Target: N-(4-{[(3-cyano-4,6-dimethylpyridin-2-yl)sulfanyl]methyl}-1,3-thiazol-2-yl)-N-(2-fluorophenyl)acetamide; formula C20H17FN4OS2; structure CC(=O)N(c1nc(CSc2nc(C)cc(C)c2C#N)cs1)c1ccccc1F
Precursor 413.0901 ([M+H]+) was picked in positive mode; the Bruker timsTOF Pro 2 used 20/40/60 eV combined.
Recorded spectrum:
mz,intensity
128.017,6
163.067,8
167.008,4
207.039,100
209.036,5
249.050,24
371.080,17
413.090,22
Ion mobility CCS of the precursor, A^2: 191.9
